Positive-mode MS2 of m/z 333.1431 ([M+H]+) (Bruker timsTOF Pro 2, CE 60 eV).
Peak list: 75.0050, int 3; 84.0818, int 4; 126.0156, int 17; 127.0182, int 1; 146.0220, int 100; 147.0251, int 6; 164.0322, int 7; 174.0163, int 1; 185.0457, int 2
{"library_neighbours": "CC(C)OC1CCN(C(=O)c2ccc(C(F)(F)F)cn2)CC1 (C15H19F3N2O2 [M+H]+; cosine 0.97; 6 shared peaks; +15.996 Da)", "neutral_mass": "332.1348", "formula": "C15H19F3N2O3", "fragments": "146.0220 C6H3F3N+, 84.0818 C5H10N+", "groups": "amide; methoxy; pyridine; morpholine; trifluoromethyl", "smiles": "CC1(C)CN(C(=O)c2ccc(C(F)(F)F)cn2)CC(COC)O1"}
